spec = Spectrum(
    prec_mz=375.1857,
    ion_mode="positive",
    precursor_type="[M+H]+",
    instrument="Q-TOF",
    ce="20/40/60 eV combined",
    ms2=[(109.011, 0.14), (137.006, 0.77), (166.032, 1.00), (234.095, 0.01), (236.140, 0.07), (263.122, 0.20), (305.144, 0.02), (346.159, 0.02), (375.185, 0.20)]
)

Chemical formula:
C19H26N4O2S
Compound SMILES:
CC(C)c1nc(C2CCCCCN2C(=O)c2cc3c(s2)CCNC3)no1
